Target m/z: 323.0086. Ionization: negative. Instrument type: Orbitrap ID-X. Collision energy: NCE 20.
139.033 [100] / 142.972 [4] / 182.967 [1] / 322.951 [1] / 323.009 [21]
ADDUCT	[M-H]-
CANDIDATE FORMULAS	C14H13ClN2OS2 (+0.3 ppm), C15H8F3O3P (-1.4 ppm), C10H12O10S (+2.3 ppm), C10H13Cl2F3O4 (+4.9 ppm); 54 CHNOPSFCl formulas within 5 ppm
FORMULA	C14H13ClN2OS2
FRAGMENTS	142.972 C6H4ClS-, 139.033 C6H7N2S-
SMILES	O=C(CSc1ccc(Cl)cc1)Nc1nc2c(s1)CCC2
